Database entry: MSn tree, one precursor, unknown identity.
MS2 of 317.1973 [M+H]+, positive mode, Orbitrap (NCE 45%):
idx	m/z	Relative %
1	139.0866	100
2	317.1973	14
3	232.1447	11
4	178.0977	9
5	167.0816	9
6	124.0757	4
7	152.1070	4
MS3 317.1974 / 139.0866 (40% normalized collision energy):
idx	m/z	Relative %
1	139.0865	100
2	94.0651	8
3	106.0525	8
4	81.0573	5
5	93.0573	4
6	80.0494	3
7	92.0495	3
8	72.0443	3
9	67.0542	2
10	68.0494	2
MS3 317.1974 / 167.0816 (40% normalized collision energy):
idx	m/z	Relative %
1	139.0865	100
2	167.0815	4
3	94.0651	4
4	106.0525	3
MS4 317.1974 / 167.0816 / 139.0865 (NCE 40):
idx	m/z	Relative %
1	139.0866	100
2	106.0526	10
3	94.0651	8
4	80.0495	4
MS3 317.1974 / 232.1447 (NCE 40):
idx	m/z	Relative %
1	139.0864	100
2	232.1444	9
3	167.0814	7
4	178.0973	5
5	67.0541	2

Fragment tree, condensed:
C17H25N4O2+, minus C10H14N2O gives C7H11N2O+
C17H25N4O2+, minus C9H14N2 gives C8H11N2O2+, minus CO gives C7H11N2O+
C17H25N4O2+, minus C4H7NO gives C13H18N3O+
What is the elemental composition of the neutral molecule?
C17H24N4O2
Output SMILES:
CN(C)c1ccnc(C(=O)N2CCC(N3CCCC3=O)CC2)c1
